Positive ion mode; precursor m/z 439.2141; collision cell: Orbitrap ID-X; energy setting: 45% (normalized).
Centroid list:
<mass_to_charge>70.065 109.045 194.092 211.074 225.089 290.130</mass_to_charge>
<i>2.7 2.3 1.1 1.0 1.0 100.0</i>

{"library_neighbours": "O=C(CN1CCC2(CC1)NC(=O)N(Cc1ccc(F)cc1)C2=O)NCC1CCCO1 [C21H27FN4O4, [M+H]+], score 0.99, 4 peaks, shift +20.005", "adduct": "[M+H]+", "formula": "C24H27FN4O3", "fragments": "290.130 C15H17FN3O2+", "diagnostic_ions": "109.045 = fluorobenzyl", "groups": "amide; imide; tertiary amine; urea; benzene ring; piperidine; aryl fluoride", "smiles": "O=C(CN1CCC2(CC1)NC(=O)N(Cc1ccc(F)cc1)C2=O)NCCc1ccccc1"}
